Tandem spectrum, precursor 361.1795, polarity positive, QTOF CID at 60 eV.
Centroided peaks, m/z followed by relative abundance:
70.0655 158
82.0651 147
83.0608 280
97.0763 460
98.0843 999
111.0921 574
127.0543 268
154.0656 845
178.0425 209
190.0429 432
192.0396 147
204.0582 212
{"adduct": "[M+H]+", "formula": "C19H25ClN4O", "smiles": "Cc1c(Cl)c(CN2CCN(CC(=O)N(C)C)CC2)nc2ccccc12"}
